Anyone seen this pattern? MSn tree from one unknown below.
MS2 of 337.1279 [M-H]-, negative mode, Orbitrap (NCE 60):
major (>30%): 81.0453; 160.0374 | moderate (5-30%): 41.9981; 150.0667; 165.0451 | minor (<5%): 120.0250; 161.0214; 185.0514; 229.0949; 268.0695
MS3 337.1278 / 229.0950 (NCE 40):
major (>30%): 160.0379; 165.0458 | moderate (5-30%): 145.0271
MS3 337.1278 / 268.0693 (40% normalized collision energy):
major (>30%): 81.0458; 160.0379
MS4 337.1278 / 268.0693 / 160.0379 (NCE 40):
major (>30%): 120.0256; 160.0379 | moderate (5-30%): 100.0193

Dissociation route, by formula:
C16H16F3N4O-, minus C5H4N2O gives C11H12F3N2-
{"formula": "C16H17F3N4O", "smiles": "c1ccc(N2CCN(C(=O)c3cnc(C)[nH]3)CC2)cc1C(F)(F)F"}
